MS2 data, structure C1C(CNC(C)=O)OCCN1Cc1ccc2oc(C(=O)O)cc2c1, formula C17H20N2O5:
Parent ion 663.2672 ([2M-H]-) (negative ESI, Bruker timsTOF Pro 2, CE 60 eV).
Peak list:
m/z (Th)            relative abundance
---------------------------------------
83.0616             4
98.0606             8
131.0500            3
144.0436            4
157.0991            68
158.0596            11
190.0892            3
287.1406            100
